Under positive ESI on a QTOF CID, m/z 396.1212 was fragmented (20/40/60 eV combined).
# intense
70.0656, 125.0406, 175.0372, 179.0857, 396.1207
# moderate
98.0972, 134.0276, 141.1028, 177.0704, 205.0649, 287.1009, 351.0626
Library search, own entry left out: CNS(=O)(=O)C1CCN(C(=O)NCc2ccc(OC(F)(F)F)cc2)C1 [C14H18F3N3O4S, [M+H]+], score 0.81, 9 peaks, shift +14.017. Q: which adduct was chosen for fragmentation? [M+H]+. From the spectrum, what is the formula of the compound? C15H20F3N3O4S. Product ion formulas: 351.0626 C13H14F3N2O4S+, 287.1009 C13H14F3N2O2+, 175.0372 C8H6F3O+, 134.0276 C4H8NO2S+, 70.0656 C4H8N+. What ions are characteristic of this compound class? 70.0656 = pyrrolinium (proline/pyrrolidine immonium). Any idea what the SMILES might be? C(=O)(NCc1ccc(OC(F)F)c(F)c1)N1CCC(S(=O)(=O)NCC)C1.
